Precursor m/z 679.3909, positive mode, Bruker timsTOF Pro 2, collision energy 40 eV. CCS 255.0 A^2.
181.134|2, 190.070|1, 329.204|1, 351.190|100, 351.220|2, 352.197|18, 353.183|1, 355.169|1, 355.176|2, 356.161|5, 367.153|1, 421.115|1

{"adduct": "[2M+Na]+", "formula": "C17H24N6O", "fragments": "351.190 C17H24N6NaO+", "smiles": "CCC1Cc2ccccc2CN1C(=O)NCc1nnc(N(C)C)[nH]1"}
